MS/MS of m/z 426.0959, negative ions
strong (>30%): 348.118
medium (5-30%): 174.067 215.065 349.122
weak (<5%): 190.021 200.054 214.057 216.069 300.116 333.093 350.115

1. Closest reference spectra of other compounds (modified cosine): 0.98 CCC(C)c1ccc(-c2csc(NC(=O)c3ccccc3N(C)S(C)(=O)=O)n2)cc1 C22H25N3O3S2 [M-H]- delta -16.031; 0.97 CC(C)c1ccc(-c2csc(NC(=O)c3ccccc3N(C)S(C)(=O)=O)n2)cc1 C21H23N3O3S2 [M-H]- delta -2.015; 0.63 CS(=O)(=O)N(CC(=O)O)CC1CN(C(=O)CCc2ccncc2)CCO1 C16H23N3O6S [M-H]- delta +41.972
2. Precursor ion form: [M-H]-
3. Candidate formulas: C21H21N3O3S2 (+1.7 ppm), C13H24Cl2N7O3P (-5.5 ppm), C16H19ClFN7O2S (+9.0 ppm); 234 CHNOPSFCl formulas within 10 ppm
4. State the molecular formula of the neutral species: C21H21N3O3S2
5. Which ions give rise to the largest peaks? 348.118 C20H18N3OS-, 215.065 C12H11N2S-, 200.054 C12H10NS-
6. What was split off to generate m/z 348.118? CH2O2S
7. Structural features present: amide, aniline nitrogen, sulfonamide, benzene ring, thiazole
8. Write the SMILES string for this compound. CN(c1ccccc1C(=O)Nc1nc(-c2ccc3c(c2)CCC3)cs1)S(C)(=O)=O
9. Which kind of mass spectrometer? Bruker timsTOF Pro 2
10. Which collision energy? 40 eV
11. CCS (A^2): 207.2
